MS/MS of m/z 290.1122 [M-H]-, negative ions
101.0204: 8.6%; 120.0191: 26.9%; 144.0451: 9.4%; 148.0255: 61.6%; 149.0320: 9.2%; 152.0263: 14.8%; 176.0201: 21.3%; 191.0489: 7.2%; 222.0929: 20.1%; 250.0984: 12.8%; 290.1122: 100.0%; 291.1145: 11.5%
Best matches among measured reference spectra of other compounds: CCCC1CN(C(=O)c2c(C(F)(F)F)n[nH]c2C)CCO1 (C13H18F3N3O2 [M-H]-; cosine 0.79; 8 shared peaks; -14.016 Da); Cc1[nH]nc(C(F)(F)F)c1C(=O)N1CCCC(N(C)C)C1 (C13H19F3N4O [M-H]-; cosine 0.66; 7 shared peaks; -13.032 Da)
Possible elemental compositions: C12H16F3N3O2 (+0.1 ppm), C15H15F2N3O (+4.0 ppm), C8H18N7O3P (-4.8 ppm), C8H12F3N9 (+9.3 ppm); 24 CHNOPSFCl formulas within 10 ppm
Assigned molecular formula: C12H16F3N3O2
Putative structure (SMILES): C1CCN(C(=O)c2c(C(F)(F)F)n[nH]c2C)CC(C)O1
Instrument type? Bruker timsTOF Pro 2
CE: 40 eV
CCS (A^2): 169.1
